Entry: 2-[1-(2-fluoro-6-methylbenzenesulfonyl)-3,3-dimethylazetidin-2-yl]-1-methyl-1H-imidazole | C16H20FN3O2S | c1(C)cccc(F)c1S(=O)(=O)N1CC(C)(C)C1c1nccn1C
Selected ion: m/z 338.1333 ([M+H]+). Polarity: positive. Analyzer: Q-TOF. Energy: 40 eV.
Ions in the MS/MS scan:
109.0455;5 (C7H6F+), 122.0847;2, 137.1082;100, 173.0074;6 (C7H6FO2S+)
CCS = 172.7
